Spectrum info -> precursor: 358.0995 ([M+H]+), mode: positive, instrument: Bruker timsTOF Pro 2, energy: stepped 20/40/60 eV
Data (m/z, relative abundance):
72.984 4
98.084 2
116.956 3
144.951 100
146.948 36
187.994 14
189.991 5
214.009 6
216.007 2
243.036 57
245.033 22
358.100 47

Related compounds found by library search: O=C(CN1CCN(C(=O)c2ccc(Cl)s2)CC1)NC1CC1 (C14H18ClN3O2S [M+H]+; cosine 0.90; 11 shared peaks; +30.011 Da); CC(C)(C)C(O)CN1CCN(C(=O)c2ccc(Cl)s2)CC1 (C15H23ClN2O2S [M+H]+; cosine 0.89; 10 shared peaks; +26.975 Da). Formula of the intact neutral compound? C15H20ClN3O3S. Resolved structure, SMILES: O=C(CN1CCN(C(=O)c2ccc(Cl)s2)CC1)N1CCOCC1. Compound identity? 2-[4-(5-chlorothiophene-2-carbonyl)piperazin-1-yl]-1-(morpholin-4-yl)ethan-1-one.
